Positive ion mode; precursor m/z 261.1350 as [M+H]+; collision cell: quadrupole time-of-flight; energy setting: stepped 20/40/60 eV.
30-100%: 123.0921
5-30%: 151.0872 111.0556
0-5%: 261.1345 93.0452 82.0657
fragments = 151.0872 C8H11N2O+, 123.0921 C7H11N2+, 111.0556 C5H7N2O+, 93.0452 C5H5N2+
formula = C13H16N4O2
groups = amide, phenol, pyridine, pyrazole
smiles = Cc1nn(C)c(C)c1CC(=O)Nc1cccnc1O
